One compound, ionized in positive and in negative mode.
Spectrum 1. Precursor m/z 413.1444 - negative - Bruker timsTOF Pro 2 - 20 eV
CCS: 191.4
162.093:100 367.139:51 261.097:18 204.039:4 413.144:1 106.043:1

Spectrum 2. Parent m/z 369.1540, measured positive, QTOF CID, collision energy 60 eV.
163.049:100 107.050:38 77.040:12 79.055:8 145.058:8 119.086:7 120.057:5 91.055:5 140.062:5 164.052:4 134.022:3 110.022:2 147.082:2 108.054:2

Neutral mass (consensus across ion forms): 368.1462 from 413.1444 as [M+HCOO]-; 368.1467 from 369.1540 as [M+H]+
{"formula": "C17H19F3N4O2", "fragments": "from the [M+HCOO]- precursor, 367.139 C17H18F3N4O2-; 261.097 C10H12F3N4O-; 204.039 C7H5F3N3O-; 162.093 C10H12NO-", "smiles": "CC1CN(C(=O)NCc2cn(C)nc2C(F)(F)F)Cc2ccccc2O1"}
